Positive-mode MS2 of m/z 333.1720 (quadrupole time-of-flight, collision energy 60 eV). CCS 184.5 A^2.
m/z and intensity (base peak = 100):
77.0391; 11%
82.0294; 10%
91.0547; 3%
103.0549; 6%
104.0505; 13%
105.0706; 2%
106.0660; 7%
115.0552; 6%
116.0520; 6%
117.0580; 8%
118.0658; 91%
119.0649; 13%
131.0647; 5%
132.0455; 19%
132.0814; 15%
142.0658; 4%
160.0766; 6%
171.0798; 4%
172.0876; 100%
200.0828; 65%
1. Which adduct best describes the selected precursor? [M+H]+
2. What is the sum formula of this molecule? C20H20N4O
3. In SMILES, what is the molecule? Cn1c(CC(=O)N2CCCc3ccccc32)nnc1-c1ccccc1
